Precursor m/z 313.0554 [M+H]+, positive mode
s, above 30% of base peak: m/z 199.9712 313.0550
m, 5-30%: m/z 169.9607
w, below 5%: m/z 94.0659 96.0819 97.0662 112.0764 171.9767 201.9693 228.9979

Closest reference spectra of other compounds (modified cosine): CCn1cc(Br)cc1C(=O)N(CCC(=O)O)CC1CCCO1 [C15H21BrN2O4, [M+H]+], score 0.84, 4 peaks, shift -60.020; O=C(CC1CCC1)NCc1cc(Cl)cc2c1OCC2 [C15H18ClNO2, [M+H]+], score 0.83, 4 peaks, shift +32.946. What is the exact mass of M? 312.0473. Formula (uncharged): C13H17BrN2O2. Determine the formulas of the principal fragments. 199.9712 C7H7BrNO+, 171.9767 C6H7BrN+, 169.9607 C6H5BrN+. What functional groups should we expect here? alcohol, methoxy, tertiary amine, pyridine, piperidine, pyrrolidine, aryl bromide. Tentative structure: COc1ncc(Br)cc1CN1CC2C(CO)C2C1. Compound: [(1R,5S,6R)-3-[(5-bromo-2-methoxypyridin-3-yl)methyl]-3-azabicyclo[3.1.0]hexan-6-yl]methanol. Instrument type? Bruker timsTOF Pro 2. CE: 20 eV. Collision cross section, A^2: 164.0.
